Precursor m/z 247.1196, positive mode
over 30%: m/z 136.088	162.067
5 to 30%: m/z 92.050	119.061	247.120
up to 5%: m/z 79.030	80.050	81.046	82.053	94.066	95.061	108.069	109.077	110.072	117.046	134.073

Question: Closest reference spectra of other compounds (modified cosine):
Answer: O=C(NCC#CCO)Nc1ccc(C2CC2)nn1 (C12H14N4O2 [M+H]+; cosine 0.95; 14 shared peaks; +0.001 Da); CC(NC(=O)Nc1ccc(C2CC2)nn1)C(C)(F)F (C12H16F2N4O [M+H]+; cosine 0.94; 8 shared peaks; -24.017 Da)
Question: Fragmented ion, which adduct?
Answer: [M+H]+
Question: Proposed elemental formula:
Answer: C12H14N4O2
Question: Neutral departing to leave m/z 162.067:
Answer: C4H7NO
Question: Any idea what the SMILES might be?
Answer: C#CC(CO)NC(=O)Nc1ccc(C2CC2)nn1
Question: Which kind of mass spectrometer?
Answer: Bruker timsTOF Pro 2
Question: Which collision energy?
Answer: 20/40/60 eV combined
Question: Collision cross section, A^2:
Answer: 157.1
